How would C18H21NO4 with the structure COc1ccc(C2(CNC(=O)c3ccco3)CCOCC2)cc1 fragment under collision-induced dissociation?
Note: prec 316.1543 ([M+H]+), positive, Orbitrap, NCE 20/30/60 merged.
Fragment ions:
strong (>30%): 121.0280 [C7H5O2+] 149.0593 [C9H9O2+]
medium (5-30%): 45.0333 [C2H5O+] 47.0125 75.0437 91.0538 [C7H7+] 119.0488 [C8H7O+] 121.0644 [C8H9O+] 193.0858 [C11H13O3+] 211.0962
